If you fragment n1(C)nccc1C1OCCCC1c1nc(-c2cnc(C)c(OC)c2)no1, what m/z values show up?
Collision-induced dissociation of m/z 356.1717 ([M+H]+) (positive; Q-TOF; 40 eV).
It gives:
STRONG, 30-100%: 164.083 [C8H10N3O+]. MEDIUM, 5-30%: 95.061 [C5H7N2+] 149.059 165.076 [C7H9N4O+] 218.093 [C11H12N3O2+]. WEAK, 0-5%: 147.092 [C9H11N2+] 193.098 356.173 [C18H22N5O3+].
CCS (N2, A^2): 186.6
